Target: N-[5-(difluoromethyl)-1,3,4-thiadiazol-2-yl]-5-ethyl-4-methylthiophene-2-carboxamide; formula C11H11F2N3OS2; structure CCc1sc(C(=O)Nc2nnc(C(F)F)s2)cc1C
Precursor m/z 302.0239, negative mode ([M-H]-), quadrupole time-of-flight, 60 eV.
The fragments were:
| mz | Relative (%) |
| :--- | :--- |
| 70.9966 | 6 |
| 109.0125 | 5 |
| 110.0197 | 16 |
| 123.0265 | 3 |
| 125.0427 | 100 |
| 135.0018 | 2 |
| 149.0171 | 3 |
| 150.0383 | 3 |
| 177.0122 | 9 |
| 178.0209 | 58 |
| 193.0449 | 35 |
